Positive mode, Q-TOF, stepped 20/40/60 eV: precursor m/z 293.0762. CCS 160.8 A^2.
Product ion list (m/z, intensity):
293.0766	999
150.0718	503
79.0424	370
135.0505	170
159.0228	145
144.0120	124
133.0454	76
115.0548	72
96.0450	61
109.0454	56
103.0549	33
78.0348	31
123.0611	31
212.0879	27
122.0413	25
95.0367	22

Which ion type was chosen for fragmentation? [M+H]+
What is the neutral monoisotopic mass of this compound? 292.0682
Identify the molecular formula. C14H13FN2O2S
Which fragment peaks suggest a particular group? 109.0454 = fluorobenzyl
Which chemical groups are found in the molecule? sulfonamide, benzene ring, pyridine, aryl fluoride
Best-matching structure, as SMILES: O=S(=O)(NC1(c2ccccc2F)CC1)c1cccnc1
